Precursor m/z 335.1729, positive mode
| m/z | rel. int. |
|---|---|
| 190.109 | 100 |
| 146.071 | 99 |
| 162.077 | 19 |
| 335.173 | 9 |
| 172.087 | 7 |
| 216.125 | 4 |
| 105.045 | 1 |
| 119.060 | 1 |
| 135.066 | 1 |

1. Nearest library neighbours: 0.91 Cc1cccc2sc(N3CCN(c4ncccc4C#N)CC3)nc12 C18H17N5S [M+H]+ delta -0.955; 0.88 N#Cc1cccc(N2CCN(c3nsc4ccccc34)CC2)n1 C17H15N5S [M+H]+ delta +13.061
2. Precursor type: [M+H]+
3. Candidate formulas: C19H21F3N2 (-0.2 ppm), C17H18N8 (+0.5 ppm), C14H27FN4S2 (-1.5 ppm); 15 CHNOPSFCl formulas within 5 ppm
4. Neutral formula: C17H18N8
5. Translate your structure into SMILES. n1cccc(C#N)c1N1CCN(c2ncnc3c2ncn3CC)CC1
6. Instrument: Orbitrap ID-X
7. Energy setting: 45% (normalized)
